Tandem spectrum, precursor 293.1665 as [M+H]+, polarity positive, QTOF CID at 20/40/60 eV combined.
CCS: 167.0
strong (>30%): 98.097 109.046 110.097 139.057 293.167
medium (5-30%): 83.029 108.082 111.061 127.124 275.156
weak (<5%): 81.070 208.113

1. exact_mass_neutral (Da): 292.1587
2. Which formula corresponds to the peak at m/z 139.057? C8H8FO+
3. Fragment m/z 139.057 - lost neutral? C8H14N2O
4. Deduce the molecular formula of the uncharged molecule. C16H21FN2O2
5. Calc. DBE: 7
6. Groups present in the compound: amide, methoxy, secondary amine, benzene ring, pyrrolidine, aryl fluoride
7. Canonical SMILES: COc1ccc(F)cc1CC(=O)NC1(C2CCNC2)CC1
